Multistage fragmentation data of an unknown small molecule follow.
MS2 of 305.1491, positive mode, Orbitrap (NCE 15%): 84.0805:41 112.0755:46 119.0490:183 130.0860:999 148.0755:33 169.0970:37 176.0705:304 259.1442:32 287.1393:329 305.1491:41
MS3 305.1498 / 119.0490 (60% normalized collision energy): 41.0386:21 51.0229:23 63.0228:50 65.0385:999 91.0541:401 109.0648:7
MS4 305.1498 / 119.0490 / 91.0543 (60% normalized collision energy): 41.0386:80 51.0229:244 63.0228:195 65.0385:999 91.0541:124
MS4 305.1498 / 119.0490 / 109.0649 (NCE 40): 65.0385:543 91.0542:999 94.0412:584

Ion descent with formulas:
C16H21N2O4+, minus C8H14N2O3 gives C8H7O+, minus CO gives C7H7+
Q: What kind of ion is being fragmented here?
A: [M+H]+
Q: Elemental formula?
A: C16H20N2O4
Q: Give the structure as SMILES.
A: Cc1cccc(C(=O)NCC(=O)NCC2(C(=O)O)CCC2)c1
